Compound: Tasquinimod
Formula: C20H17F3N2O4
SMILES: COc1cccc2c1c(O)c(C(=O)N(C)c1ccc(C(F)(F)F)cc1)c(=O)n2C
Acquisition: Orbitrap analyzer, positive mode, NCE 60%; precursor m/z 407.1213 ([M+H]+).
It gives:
low abundance (up to 5%): 93.057 120.044 136.076 164.071
less abundant (5 to 30%): 121.052 149.047
abundant (over 30%): 217.037 232.061 235.048 250.071
